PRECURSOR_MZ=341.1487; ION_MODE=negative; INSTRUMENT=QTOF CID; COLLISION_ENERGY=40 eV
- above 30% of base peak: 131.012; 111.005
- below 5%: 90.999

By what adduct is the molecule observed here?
[M-H]-
Molecular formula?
C17H21F3N2O2
Major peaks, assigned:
131.012 C6H2F3-; 111.005 C6HF2-; 90.999 C6F-
Predicted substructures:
amide, tertiary amine, benzene ring, piperidine, aryl fluoride
Structure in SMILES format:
O=C(NC1CCN(CC2CCOC2)CC1)c1cc(F)c(F)c(F)c1
Record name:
3,4,5-trifluoro-N-{1-[(oxolan-3-yl)methyl]piperidin-4-yl}benzamide
